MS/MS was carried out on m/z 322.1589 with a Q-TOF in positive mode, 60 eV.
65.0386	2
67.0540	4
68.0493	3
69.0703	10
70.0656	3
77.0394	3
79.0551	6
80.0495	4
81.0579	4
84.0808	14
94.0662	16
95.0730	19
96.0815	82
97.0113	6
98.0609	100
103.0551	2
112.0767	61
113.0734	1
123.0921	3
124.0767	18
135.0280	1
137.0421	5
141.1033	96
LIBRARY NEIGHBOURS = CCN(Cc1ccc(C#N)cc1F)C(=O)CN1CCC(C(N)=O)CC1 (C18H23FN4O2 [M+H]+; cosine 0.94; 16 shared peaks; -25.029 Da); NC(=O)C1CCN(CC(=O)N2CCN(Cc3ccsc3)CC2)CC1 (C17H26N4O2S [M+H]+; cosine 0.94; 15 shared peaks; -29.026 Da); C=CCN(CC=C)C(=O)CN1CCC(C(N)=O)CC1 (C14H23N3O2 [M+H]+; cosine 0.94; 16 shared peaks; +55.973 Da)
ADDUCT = [M+H]+
NEUTRAL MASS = 321.1511
FORMULA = C16H23N3O2S
FRAGMENTS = 141.1033 C7H13N2O+; 98.0609 C5H8NO+; 96.0815 C6H10N+
SMILES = NC(=O)C1CCN(CC(=O)N2CCCC2c2ccsc2)CC1
